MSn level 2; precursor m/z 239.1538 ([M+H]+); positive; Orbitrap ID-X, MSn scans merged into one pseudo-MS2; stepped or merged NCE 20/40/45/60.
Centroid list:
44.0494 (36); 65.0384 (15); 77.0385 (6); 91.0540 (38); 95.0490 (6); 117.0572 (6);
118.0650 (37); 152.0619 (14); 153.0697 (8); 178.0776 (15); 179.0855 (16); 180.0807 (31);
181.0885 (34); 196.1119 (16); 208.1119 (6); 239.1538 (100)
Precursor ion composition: C16H19N2+. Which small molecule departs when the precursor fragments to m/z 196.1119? C2H5N. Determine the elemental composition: C16H18N2. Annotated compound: Nomifensine. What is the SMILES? CN1Cc2c(N)cccc2C(c2ccccc2)C1.
